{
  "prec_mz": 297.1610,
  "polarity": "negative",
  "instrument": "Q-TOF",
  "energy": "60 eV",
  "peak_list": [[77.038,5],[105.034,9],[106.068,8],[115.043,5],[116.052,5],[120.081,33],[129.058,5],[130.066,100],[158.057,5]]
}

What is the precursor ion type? [M-H]-. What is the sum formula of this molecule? C18H22N2O2. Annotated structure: Cc1cccc(C)c1NCC(=O)NCc1cccc(CO)c1.
